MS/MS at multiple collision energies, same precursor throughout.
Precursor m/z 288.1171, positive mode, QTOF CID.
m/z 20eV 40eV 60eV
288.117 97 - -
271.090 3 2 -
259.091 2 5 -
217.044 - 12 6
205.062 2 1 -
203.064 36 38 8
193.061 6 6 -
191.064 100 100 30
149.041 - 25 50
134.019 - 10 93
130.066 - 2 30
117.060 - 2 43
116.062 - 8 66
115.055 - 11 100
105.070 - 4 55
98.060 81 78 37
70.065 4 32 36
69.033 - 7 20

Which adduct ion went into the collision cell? [M+H]+. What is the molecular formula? C15H17N3OS. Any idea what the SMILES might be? Cc1ccccc1-c1cnc(NC(=O)C2CCNC2)s1.
